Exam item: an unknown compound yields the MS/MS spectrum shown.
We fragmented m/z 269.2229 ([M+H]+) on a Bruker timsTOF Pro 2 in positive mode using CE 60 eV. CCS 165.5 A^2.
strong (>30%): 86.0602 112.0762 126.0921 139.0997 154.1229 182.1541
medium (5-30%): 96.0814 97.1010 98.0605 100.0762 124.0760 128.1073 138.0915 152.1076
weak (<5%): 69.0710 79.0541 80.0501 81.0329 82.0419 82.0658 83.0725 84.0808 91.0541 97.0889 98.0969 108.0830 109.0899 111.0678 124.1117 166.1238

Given [M+H]+, one obtains M = 269.2229 - 1.0073 = 268.2156 Da.
For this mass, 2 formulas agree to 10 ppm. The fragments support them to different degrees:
C15H28N2O2 +2.0 ppm, 99%
C8H25FN8O +7.8 ppm, 21%
Top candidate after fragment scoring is C15H28N2O2 at +2.0 ppm with RDBE 3.
Main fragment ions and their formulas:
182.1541 C11H20NO+, loss of morpholine (C4H9NO)
154.1229 C9H16NO+, loss of C6H13NO
139.0997 C8H13NO+, loss of C7H16NO
126.0921 C7H12NO+, loss of C8H17NO
112.0762 C6H10NO+, loss of C9H19NO
Parts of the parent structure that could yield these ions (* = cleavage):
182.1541 *CC(C)NC(=O)C(C)(C)C1CCC1
139.0997 *NC(=O)C(C)(C)C1CCC1
126.0921 *C(C)CN1CCOCC1
The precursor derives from 2-cyclobutyl-2-methyl-N-[1-(morpholin-4-yl)propan-2-yl]propanamide (C15H28N2O2), SMILES CC(CN1CCOCC1)NC(=O)C(C)(C)C1CCC1.
